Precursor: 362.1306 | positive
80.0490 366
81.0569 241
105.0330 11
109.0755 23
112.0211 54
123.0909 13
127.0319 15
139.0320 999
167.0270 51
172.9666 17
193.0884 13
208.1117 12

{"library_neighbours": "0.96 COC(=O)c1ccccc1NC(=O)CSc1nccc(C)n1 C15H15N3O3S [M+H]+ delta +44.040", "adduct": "[M+H]+", "formula": "C21H19N3OS", "precursor_ion": "C21H20N3OS+", "fragments": "167.0270 C7H7N2OS+; 139.0320 C6H7N2S+", "groups": "amide; thioether; benzene ring; pyrimidine", "smiles": "c12ccccc1N(C(=O)CSc1nccc(C)n1)c1ccccc1CC2", "instrument": "Orbitrap ID-X", "collision_energy": "NCE 60%"}
